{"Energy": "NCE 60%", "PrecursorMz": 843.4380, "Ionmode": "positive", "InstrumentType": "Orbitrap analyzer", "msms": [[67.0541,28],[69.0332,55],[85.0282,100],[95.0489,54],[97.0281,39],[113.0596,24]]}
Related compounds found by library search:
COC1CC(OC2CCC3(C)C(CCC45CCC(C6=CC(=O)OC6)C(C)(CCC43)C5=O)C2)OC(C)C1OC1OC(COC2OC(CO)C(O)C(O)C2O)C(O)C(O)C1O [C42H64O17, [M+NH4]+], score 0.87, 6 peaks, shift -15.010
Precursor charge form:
[M+H]+
Anyone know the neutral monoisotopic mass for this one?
842.4300
Elemental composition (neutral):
C42H66O17
Peak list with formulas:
97.0281 C5H5O2+; 95.0489 C6H7O+; 85.0282 C4H5O2+; 69.0332 C4H5O+; 67.0541 C5H7+
Determine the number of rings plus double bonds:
10
functional_groups:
lactone; alcohol; methoxy; glycoside; steroid-type tetracycle
Inferred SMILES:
COC1CC(OC2CCC3(C)C(CCC4C3CCC3(C)C(C5=CC(=O)OC5)CCC43O)C2)OC(C)C1OC1OC(COC2OC(CO)C(O)C(O)C2O)C(O)C(O)C1O
Q: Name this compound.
Echujin
